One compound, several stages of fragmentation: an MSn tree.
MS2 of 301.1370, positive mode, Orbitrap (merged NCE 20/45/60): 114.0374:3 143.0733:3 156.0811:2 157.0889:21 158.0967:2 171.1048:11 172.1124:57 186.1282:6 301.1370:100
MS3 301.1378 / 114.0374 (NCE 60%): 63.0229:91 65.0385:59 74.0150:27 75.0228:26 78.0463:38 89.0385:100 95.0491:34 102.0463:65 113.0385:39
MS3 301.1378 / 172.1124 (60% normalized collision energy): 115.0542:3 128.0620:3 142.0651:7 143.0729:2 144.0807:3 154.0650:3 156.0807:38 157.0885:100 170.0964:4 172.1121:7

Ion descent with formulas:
C17H21N2OS+, minus C12H13NO gives C5H8NS+
C17H21N2OS+, minus C5H7NOS gives C12H14N+
Q: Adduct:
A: [M+H]+
Q: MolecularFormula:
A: C17H20N2OS
Q: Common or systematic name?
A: 6-ETHYL-2-METHYL-4-(THIOMORPHOLINE-4-CARBONYL)QUINOLINE
Q: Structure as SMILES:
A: CCc1ccc2nc(C)cc(C(=O)N3CCSCC3)c2c1
